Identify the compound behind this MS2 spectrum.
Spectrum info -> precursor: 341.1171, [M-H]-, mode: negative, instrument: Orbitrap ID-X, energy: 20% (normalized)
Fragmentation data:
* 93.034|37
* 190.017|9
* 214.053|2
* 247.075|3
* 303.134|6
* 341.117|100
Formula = C15H22N2O5S
Smiles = CN(CCOc1ccccc1)S(=O)(=O)N1CCC(C(=O)O)CC1
